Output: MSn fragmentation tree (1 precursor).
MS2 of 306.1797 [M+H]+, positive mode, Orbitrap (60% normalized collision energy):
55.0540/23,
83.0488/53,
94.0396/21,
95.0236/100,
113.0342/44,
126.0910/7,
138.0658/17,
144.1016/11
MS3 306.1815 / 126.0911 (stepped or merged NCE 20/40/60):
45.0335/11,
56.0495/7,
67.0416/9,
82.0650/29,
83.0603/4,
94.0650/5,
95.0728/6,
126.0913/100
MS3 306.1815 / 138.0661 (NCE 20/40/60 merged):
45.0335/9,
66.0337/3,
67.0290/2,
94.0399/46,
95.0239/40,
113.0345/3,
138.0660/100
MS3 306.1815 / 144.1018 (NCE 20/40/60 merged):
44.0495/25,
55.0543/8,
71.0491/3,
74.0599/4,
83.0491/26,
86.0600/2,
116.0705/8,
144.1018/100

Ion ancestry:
C16H24N3O3+, minus C9H12N2O2 gives C7H12NO+
C16H24N3O3+, minus C10H16O2 gives C6H8N3O+
C16H24N3O3+, minus C9H10N2O gives C7H14NO2+
{"formula": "C16H23N3O3", "smiles": "O=C(c1ccnn1C1CCCC1)N1CCOCC12CCOC2"}
